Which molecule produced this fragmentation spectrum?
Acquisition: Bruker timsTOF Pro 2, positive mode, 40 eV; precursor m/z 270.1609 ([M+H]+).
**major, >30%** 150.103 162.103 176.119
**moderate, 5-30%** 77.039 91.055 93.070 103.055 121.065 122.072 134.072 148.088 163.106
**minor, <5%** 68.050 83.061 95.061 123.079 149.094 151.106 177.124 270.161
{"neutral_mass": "269.1528", "precursor_ion": "C16H20N3O+", "fragments": "176.119 C10H14N3+; 162.103 C9H12N3+; 150.103 C8H12N3+; 148.088 C8H10N3+; 122.072 C6H8N3+; 93.070 C7H9+; 91.055 C7H7+; 77.039 C6H5+", "diagnostic_ions": "77.039 = phenyl", "formula": "C16H19N3O", "rdbe": "9", "smiles": "c1ccc(OCCn2nc(C3CC3)nc2C2CC2)cc1"}
